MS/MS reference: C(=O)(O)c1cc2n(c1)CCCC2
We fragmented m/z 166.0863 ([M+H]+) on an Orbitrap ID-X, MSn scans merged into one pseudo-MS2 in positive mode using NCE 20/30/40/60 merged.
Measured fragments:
> 53.039 5;
> 55.054 4;
> 67.054 2;
> 77.038 3;
> 79.054 4;
> 80.049 33;
> 94.065 9;
> 95.049 2;
> 105.070 4;
> 106.029 5;
> 120.081 4;
> 122.096 100;
> 148.076 17;
> 166.086 24
